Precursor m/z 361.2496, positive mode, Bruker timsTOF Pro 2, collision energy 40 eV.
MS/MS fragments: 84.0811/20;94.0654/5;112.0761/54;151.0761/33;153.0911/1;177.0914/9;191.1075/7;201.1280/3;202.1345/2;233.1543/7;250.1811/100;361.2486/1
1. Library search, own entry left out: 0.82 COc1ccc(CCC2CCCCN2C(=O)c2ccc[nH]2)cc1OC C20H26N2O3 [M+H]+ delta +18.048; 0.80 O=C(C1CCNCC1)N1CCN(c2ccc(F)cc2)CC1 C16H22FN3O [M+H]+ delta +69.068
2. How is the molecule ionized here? [M+H]+
3. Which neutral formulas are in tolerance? C21H32N2O3 (+2.9 ppm), C16H33ClN6O (+5.2 ppm), C15H33N6O2P (+5.7 ppm), C26H32O (-8.3 ppm); 20 CHNOPSFCl formulas within 10 ppm
4. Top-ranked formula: C21H32N2O3
5. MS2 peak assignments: 250.1811 C15H24NO2+, 151.0761 C9H11O2+, 112.0761 C6H10NO+
6. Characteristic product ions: 84.0811 = tetrahydropyridinium (piperidine type)
7. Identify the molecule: 2-[2-(3,4-dimethoxyphenyl)ethyl]-1-(piperidine-4-carbonyl)piperidine
8. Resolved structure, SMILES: N1(C(=O)C2CCNCC2)CCCCC1CCc1ccc(OC)c(OC)c1
